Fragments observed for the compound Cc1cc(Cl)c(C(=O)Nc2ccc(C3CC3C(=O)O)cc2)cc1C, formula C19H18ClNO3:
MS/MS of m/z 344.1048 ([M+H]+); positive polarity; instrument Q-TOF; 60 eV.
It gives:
* 103.0548 / 100
* 139.0314 / 95
* 167.0264 / 81
* 77.0391 / 40
* 104.0621 / 36
* 102.0467 / 6
* 130.0653 / 3
* 79.0538 / 2
Ion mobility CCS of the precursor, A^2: 265.1
